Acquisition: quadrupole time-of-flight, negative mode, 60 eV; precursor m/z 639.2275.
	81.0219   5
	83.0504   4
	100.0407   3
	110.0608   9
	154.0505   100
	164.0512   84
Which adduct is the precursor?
[2M-H]-
So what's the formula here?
C16H17FN2O4
Annotated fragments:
164.0512 C9H7FNO-, 154.0505 C7H8NO3-, 110.0608 C6H8NO-, 83.0504 C5H7O-
Annotated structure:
O=C(CCN1C(=O)CCc2cc(F)ccc21)NC1(C(=O)O)CC1
Identify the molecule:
1-[3-(6-fluoro-2-oxo-1,2,3,4-tetrahydroquinolin-1-yl)propanamido]cyclopropane-1-carboxylic acid
